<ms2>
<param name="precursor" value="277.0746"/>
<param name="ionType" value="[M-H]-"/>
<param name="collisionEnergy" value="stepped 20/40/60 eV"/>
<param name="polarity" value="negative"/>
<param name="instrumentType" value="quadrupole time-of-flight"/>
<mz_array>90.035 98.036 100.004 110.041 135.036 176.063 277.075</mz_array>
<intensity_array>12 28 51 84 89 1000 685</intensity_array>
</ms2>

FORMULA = C12H11FN4O3
SMILES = Cc1nc(C(=O)NCC(=O)O)nn1-c1ccc(F)cc1
